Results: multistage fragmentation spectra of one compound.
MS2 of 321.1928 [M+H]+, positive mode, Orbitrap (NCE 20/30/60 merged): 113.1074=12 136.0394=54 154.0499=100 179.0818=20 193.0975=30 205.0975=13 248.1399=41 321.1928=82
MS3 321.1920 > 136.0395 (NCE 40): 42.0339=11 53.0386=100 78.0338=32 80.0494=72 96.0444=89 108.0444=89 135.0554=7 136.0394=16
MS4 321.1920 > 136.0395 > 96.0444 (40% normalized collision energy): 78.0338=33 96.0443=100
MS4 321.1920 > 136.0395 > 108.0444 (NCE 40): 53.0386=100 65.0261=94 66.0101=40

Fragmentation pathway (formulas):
C16H25N4O3+ -(C9H19N3O)-> C7H6NO2+ -(C2O)-> C5H6NO+
C16H25N4O3+ -(C9H19N3O)-> C7H6NO2+ -(CO)-> C6H6NO+
Formula	C16H24N4O3
Smiles	CCNC(=O)CN1CCCN(C(=O)c2cccn(C)c2=O)CC1
